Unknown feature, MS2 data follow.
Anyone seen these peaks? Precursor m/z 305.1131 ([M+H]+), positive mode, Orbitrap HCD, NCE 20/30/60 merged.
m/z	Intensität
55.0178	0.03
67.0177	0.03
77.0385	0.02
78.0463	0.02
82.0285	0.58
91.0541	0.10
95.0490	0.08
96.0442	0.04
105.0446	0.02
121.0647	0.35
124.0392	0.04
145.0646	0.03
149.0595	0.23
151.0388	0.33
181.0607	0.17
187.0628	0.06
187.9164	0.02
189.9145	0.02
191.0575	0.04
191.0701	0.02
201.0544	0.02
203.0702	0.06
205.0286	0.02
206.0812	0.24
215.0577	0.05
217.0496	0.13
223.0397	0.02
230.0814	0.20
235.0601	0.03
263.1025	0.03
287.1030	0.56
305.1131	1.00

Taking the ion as [M+H]+, the neutral mass is 305.1131 - 1.0073 = 304.1058 Da.
5 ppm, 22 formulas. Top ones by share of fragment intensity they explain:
C15H16N2O5 -0.3 ppm, 98%
C13H18F2N2O2S +0.4 ppm, 96%
C10H17ClN6O3 +2.5 ppm, 78%
C9H17N6O4P +3.1 ppm, 80%
We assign C15H16N2O5, which fits the MS/MS peaks best (-0.3 ppm; RDBE = 9).
Taking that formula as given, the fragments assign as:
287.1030 C15H15N2O4+, loss of water (H2O)
151.0388 C8H7O3+, loss of C7H10N2O2
149.0595 C9H9O2+, loss of C6H8N2O3
121.0647 C8H9O+, loss of C7H8N2O4
91.0541 C7H7+, loss of C8H10N2O5
Final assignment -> 6-(2-acetyl-5-methoxyphenoxy)-1,3-dimethyl-2,4(1H,3H)-pyrimidinedione, C15H16N2O5, COc1ccc(C(C)=O)c(Oc2cc(=O)n(C)c(=O)n2C)c1
